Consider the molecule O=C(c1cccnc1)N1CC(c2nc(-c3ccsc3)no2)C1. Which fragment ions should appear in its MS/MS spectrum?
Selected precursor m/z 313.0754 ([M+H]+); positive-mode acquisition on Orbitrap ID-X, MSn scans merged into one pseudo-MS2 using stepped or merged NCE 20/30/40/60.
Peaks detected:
51.0229:0.08
55.0176:0.14 "C3H3O+"
78.0337:0.28 "C5H4N+"
96.0442:0.67
106.0286:0.13 "C6H4NO+"
124.0391:0.41
135.0551:1.00 "C7H7N2O+"
313.0754:0.33 "C15H13N4O2S+"
